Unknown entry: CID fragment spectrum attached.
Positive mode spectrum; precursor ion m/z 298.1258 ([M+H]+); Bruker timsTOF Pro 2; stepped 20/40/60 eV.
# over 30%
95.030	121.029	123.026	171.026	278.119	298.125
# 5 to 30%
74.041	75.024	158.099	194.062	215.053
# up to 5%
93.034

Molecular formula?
C15H17F2NO3
What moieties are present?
amide; benzene ring; morpholine
Translate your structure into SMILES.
O=C(c1ccccc1OC(F)F)N1CCOC2(CCC2)C1
